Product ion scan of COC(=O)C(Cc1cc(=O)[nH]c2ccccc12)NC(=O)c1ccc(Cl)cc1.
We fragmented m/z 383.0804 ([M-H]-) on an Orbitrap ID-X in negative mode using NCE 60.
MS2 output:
41.9980	10	CNO-
158.0602	100
168.0448	5	C11H6NO-
196.0390	8
228.0656	13	C13H10NO3-
